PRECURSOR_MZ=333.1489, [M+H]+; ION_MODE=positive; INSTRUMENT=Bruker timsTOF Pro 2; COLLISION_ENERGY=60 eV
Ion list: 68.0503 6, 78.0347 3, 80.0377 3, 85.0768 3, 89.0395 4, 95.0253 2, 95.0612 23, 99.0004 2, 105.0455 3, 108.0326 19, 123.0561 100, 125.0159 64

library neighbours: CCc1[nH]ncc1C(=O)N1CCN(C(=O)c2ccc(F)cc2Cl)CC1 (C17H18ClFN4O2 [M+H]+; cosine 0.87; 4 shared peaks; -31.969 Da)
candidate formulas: C11H23ClF2N4O3 (-3.2 ppm), C17H21ClN4O (+3.7 ppm), C14H24F4O2S (-5.1 ppm); 58 CHNOPSFCl formulas within 10 ppm
formula: C17H21ClN4O
fragments: 125.0159 C7H6Cl+, 123.0561 C6H7N2O+, 95.0612 C5H7N2+, 89.0395 C7H5+, 68.0503 C4H6N+
diagnostic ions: 125.0159 = chlorobenzyl
groups: amide; tertiary amine; benzene ring; piperazine; pyrazole; aryl chloride
smiles: CCc1[nH]ncc1C(=O)N1CCN(Cc2cccc(Cl)c2)CC1
